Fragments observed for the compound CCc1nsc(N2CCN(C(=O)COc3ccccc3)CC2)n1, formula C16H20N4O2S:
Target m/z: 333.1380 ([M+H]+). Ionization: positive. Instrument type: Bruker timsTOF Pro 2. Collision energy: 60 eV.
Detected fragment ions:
strong (>30%): 77.039 [C6H5+]
medium (5-30%): 72.999 79.055 [C6H7+] 88.022 100.009 [C3H4N2S+] 101.017 [C3H5N2S+] 107.050 [C7H7O+] 142.044 [C5H8N3S+]
CCS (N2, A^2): 172.4
